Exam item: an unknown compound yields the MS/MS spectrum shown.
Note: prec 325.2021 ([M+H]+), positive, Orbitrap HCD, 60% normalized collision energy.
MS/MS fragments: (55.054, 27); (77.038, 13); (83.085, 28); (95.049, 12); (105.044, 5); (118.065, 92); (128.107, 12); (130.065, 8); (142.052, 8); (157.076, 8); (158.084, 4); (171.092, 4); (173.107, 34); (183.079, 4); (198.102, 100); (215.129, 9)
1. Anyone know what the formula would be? C19H24N4O
2. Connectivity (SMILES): Cc1c(C=NNC(=O)C2CCCCC2)c(C)nn1-c1ccccc1
